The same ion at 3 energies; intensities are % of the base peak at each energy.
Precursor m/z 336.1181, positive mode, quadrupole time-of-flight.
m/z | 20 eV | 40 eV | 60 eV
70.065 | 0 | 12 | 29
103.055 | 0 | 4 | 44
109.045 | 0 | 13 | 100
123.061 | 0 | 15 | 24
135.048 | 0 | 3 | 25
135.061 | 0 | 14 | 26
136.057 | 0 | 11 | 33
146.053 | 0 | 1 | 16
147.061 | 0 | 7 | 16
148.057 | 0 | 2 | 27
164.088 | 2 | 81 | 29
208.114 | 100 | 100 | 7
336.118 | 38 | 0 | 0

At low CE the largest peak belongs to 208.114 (C12H15FNO+); by high CE, 109.045 (C7H6F+) is largest.
1. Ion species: [M+H]+
2. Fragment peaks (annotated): 208.114 C12H15FNO+, 164.088 C10H11FN+, 148.057 C9H7FN+, 147.061 C10H8F+, 146.053 C10H7F+, 136.057 C8H7FN+, 135.061 C9H8F+, 123.061 C8H8F+
3. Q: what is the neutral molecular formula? C16H18FN3O2S
4. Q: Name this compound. 2-[2-(4-fluorophenyl)morpholin-4-yl]-N-(1,3-thiazol-2-yl)propanamide
5. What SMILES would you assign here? CC(C(=O)Nc1nccs1)N1CCOC(c2ccc(F)cc2)C1
